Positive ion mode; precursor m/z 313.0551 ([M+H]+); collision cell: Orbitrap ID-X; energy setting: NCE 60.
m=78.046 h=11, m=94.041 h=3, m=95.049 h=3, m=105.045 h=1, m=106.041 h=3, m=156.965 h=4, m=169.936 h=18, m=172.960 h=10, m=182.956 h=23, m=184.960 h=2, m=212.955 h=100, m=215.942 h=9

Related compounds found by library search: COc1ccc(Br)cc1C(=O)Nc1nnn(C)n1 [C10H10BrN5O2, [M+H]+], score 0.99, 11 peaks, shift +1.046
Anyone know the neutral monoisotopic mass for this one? 312.0473
Deduce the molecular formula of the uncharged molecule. C13H17BrN2O2
Substructures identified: amide, methoxy, tertiary amine, benzene ring, piperazine, aryl bromide
Annotation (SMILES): COc1ccc(Br)cc1C(=O)N1CCN(C)CC1
